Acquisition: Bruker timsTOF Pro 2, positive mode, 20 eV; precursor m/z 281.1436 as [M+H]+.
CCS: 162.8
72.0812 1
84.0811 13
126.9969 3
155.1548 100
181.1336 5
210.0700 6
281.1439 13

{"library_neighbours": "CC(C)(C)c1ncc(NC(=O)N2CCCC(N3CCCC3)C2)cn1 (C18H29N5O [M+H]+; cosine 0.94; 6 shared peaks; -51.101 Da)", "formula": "C13H20N4OS", "precursor_ion": "C13H21N4OS+", "smiles": "O=C(Nc1nccs1)N1CCCC1CN1CCCC1", "name": "2-[(pyrrolidin-1-yl)methyl]-N-(1,3-thiazol-2-yl)pyrrolidine-1-carboxamide"}
